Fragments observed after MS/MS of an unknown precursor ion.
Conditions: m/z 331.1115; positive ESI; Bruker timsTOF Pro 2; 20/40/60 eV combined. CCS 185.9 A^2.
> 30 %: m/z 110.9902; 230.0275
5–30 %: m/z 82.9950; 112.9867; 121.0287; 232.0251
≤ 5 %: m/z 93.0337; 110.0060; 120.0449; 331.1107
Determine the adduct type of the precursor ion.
[M+H]+
Provide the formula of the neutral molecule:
C17H18N2O3S
Connectivity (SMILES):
O=C(Nc1ccc(C(=O)NC2CCOCC2)cc1)c1ccsc1
